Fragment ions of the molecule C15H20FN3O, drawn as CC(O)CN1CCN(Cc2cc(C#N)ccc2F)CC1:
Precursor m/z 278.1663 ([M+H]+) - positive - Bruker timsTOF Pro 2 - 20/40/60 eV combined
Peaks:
major, > 30 %: [99.0919, 134.0405, 278.1669]
moderate, 5–30 %: [70.0653, 84.0806, 97.0761, 98.0967, 107.0297, 189.0833, 260.1560]
minor, ≤ 5 %: [84.0676, 126.1152]
Collision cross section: 171.3
